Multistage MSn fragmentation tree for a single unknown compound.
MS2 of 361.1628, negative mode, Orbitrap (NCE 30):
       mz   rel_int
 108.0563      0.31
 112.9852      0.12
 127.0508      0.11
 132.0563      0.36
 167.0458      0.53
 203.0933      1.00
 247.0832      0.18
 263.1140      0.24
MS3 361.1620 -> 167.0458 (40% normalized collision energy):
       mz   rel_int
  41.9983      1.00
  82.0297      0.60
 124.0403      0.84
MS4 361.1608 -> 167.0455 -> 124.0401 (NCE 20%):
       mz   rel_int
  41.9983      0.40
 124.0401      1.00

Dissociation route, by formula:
C16H21N6O4- -(C9H14N4O)-> C7H7N2O3- -(CHNO)-> C6H6NO2-
- Precursor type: [M-H]-
- Suggest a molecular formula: C16H22N6O4
- Proper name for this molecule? protirelin
- Proposed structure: NC(=O)C1CCCN1C(=O)C(Cc1cnc[nH]1)NC(=O)C1CCC(=O)N1
